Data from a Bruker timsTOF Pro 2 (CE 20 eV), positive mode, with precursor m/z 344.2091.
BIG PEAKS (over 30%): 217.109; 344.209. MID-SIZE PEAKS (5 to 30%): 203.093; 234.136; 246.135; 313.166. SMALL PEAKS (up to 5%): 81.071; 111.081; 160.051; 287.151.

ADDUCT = [M+H]+
NEUTRAL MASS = 343.2008
PRECURSOR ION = C18H26N5O2+
FRAGMENTS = 313.166 C17H21N4O2+, 246.135 C12H16N5O+, 234.136 C11H16N5O+, 217.109 C11H13N4O+, 203.093 C10H11N4O+
NEUTRAL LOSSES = CH5N (methylamine) to 313.166
FORMULA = C18H25N5O2
RDBE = 9
GROUPS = amide, tertiary amine, pyridine, pyrazole
NAME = 7-methyl-10-{3-methyl-2H-pyrazolo[3,4-b]pyridine-5-carbonyl}-3-oxa-7,10-diazaspiro[5.6]dodecane
SMILES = Cc1[nH]nc2ncc(C(=O)N3CCN(C)C4(CCOCC4)CC3)cc12
